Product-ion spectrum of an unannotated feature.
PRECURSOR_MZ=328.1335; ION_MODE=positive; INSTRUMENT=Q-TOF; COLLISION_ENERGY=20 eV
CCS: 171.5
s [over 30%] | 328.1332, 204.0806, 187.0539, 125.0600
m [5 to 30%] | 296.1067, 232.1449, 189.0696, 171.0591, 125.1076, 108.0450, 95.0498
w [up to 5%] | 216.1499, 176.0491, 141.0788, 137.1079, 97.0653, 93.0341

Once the [M+H]+ adduct is accounted for, M = 328.1335 - 1.0073 = 327.1262 Da.
10 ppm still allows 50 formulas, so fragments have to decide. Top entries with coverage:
C11H22FN3O5S -0.6 ppm, 89%
C12H15F2N7O2 +2.1 ppm, 93%
C14H21N3O4S +2.9 ppm, 100%
C9H22ClN7O2S +5.5 ppm, 92%
C9H19F2N7O2S -8.2 ppm, 97%
Parsimony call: C14H21N3O4S (+2.9 ppm, RDBE 6) beats C9H19F2N7O2S, which covers the fragments equally but needs more heteroatom kinds.
Fragment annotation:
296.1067 C13H18N3O3S+, loss of methanol (CH4O)
204.0806 C7H14N3O2S+, loss of C7H8O2
189.0696 C7H13N2O2S+, loss of C7H9NO2
187.0539 C7H11N2O2S+, loss of C7H11NO2
171.0591 C7H11N2OS+, loss of C7H11NO3
125.1076 C7H13N2+, loss of C7H9NO4S
125.0600 C7H9O2+, loss of C7H13N3O2S
108.0450 C6H6NO+, loss of C8H16N2O3S
95.0498 C6H7O+, loss of C8H15N3O3S
Fragments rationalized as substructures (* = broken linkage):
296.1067 *CC(NS(=O)(=O)c1c(C)nn(CC)c1C)c1ccco1
204.0806 *NS(=O)(=O)c1c(C)nn(CC)c1C
189.0696 *S(=O)(=O)c1c(C)nn(CC)c1C
187.0539 *S(=O)(=O)c1c(C)nn(CC)c1C
Answer: C14H21N3O4S, o1cccc1C(COC)NS(=O)(=O)c1c(C)nn(CC)c1C
